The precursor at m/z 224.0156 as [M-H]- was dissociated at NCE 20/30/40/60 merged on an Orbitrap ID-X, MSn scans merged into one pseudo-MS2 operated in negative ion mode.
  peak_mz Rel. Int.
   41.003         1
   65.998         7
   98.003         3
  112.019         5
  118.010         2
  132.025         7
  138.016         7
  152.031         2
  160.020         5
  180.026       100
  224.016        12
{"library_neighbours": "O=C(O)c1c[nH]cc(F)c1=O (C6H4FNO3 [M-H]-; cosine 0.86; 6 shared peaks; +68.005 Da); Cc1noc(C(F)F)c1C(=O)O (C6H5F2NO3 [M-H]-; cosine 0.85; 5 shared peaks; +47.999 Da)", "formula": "C10H5F2NO3", "precursor_ion": "C10H4F2NO3-", "fragments": "180.026 C9H4F2NO-, 160.020 C9H3FNO-, 132.025 C8H3FN-", "neutral_losses": "CO2 (carbon dioxide) to 180.026", "rdbe": "8", "smiles": "O=C(O)c1c[nH]c2cc(F)c(F)cc2c1=O"}
